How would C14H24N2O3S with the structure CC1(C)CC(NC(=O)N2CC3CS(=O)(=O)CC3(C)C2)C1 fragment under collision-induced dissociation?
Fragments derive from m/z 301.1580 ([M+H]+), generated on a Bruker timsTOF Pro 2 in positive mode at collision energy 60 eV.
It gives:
{77.0389, 9}
{79.0544, 13}
{81.0574, 7}
{82.0650, 10}
{83.0727, 16}
{94.0652, 7}
{95.0862, 7}
{96.0811, 27}
{99.0267, 9}
{108.0810, 15}
{110.0965, 8}
{111.0267, 23}
{112.1125, 40}
{174.0591, 16}
{176.0747, 100}
CCS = 172.3
